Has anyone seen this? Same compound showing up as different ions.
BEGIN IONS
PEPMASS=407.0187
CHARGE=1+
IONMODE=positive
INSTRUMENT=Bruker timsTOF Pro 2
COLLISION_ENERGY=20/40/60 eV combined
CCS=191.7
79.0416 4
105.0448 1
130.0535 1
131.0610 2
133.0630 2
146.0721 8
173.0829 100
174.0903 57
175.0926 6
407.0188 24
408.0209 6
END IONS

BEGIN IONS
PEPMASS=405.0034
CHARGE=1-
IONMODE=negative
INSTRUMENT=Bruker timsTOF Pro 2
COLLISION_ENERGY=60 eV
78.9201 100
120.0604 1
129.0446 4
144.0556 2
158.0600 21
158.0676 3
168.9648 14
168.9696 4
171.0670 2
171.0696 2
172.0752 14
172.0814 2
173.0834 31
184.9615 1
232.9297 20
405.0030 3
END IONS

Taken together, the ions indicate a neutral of 406.0114 from 407.0187 as [M+H]+; 406.0107 from 405.0034 as [M-H]-.
1. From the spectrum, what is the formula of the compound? C16H15BrN4O2S
2. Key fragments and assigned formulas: from the [M+H]+ precursor, 173.0829 C9H9N4+, 146.0721 C8H8N3+, 79.0416 C5H5N+
3. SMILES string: Cc1cc(S(=O)(=O)Nc2cc(-c3ccncc3)nn2C)ccc1Br
